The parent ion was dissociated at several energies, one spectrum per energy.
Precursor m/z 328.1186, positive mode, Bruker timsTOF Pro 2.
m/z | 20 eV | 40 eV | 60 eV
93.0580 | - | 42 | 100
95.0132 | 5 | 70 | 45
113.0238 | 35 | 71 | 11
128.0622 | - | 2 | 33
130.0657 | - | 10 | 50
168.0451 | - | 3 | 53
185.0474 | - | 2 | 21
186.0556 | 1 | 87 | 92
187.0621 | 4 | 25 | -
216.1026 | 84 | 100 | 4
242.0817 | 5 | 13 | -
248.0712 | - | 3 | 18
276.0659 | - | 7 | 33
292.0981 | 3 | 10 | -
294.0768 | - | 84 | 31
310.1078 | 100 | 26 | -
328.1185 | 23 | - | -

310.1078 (C18H16NO4+) is most intense at low collision energy but is overtaken by 93.0580 (C6H7N+) at high collision energy.
Question: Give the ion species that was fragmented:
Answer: [M+H]+
Question: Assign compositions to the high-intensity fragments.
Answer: 310.1078 C18H16NO4+, 294.0768 C17H12NO4+, 292.0981 C18H14NO3+, 276.0659 C17H10NO3+, 248.0712 C16H10NO2+, 242.0817 C14H12NO3+, 216.1026 C13H14NO2+, 186.0556 C11H8NO2+
Question: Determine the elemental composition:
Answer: C18H17NO5
Question: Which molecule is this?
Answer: 1-{[4-(3-methoxyphenoxy)phenyl]carbamoyl}cyclopropane-1-carboxylic acid
Question: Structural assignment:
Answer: COc1cccc(Oc2ccc(NC(=O)C3(C(=O)O)CC3)cc2)c1
